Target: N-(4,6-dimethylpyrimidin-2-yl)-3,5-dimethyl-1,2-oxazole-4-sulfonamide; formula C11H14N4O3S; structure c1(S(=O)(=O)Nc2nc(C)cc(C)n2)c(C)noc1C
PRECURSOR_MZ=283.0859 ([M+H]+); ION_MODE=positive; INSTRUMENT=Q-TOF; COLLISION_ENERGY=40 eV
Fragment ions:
peak(95.060, 100) [C5H7N2+]; peak(186.034, 75) [C6H8N3O2S+]; peak(117.996, 57) [C3H4NO2S+]; peak(122.071, 56) [C6H8N3+]; peak(123.079, 53); peak(96.068, 45); peak(107.060, 37) [C6H7N2+]; peak(124.087, 32) [C6H10N3+]; peak(81.045, 25); peak(98.059, 19) [C5H8NO+]; peak(136.086, 8); peak(68.049, 7) [C4H6N+]
Ion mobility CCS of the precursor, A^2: 159.3
